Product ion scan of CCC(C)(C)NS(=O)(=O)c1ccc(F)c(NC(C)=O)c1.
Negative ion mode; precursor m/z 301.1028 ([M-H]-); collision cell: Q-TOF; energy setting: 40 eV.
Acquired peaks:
109.0337 | 8
131.0378 | 100 [C8H5NO-]
132.0454 | 34 [C8H6NO-]
194.9996 | 9 [C8H5NO3S-]
196.0062 | 13 [C8H6NO3S-]
210.0095 | 10 [C8H6N2O3S-]
211.0180 | 22 [C8H7N2O3S-]
281.0969 | 17 [C13H17N2O3S-]
Ion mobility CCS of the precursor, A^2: 167.8
